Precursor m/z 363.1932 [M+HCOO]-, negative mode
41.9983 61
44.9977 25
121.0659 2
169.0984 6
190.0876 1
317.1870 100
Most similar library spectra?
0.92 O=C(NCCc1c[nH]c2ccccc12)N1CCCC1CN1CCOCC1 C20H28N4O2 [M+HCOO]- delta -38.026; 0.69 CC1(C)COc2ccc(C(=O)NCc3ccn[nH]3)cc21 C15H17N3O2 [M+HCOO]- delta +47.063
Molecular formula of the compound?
C18H26N2O3
Fragment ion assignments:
317.1870 C18H25N2O3-; 169.0984 C8H13N2O2-; 41.9983 CNO-
Any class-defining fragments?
41.9983 = cyanate
Report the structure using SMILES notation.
Cc1cc(CCNC(=O)N2CCC3(CCOC3)C2)cc(C)c1O
Instrument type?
Orbitrap ID-X, MSn scans merged into one pseudo-MS2
Energy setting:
stepped or merged NCE 15/20/40/60
